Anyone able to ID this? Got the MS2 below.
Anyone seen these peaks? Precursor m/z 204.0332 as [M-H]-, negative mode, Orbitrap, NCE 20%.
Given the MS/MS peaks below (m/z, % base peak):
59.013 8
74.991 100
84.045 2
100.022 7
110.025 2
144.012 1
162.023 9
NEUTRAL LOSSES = C2H2O (ketene) to 162.023
FORMULA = C7H11NO4S
SMILES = CC(=O)NC(CSC(C)=O)C(=O)O
NAME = Dacisteine
